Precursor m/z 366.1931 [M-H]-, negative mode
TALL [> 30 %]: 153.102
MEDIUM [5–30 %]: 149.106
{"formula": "C20H25N5O2", "name": "N1-[(1-benzyl-1H-pyrazol-4-yl)methyl]-N2-cyclopropylpyrrolidine-1,2-dicarboxamide", "smiles": "O=C(NC1CC1)C1CCCN1C(=O)NCc1cnn(Cc2ccccc2)c1", "instrument": "Bruker timsTOF Pro 2", "collision_energy": "40 eV", "ccs": "190.0"}
